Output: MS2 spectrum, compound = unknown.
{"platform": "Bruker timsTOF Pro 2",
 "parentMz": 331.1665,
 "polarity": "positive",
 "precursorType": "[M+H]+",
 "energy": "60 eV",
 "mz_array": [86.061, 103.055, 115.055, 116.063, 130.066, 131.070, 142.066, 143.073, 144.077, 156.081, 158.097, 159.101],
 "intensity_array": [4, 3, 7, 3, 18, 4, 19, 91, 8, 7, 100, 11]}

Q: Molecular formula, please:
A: C18H22N2O4
Q: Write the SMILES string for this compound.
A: CCc1cccc2c(CC(=O)N3CCOC(CC(=O)O)C3)c[nH]c12
